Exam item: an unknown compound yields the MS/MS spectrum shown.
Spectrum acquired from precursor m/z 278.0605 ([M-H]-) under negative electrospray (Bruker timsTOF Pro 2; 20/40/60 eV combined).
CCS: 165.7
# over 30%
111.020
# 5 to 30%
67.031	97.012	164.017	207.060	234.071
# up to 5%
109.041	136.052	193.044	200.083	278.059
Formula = C12H13N3O3S
Smiles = Cc1csc(C(=O)NCCn2cnc(C(=O)O)c2)c1
